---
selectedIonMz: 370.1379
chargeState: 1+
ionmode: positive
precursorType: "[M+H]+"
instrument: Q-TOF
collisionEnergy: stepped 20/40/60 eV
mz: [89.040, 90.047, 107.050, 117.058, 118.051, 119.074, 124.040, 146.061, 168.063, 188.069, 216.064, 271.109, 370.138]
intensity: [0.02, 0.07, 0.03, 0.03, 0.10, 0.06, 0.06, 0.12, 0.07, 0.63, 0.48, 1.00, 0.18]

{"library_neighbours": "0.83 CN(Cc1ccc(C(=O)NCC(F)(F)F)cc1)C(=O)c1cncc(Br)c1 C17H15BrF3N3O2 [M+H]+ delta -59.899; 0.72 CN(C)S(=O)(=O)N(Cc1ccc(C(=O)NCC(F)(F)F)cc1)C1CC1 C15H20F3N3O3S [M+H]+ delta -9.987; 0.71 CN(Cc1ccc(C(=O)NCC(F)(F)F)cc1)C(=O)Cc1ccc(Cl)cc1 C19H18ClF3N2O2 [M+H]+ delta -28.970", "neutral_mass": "369.1300", "candidate_formulas": "C17H18F3N3O3 (+1.6 ppm), C16H29Cl2NO2S (+2.8 ppm), C9H22F3N5O5S (+3.4 ppm), C19H25ClFNOS (-6.3 ppm), C14H22F3N3O3S (-7.5 ppm); 93 CHNOPSFCl formulas within 10 ppm", "formula": "C17H18F3N3O3", "groups": "amide, benzene ring, trifluoromethyl", "smiles": "Cc1noc(C)c1C(=O)N(C)Cc1ccc(C(=O)NCC(F)(F)F)cc1"}
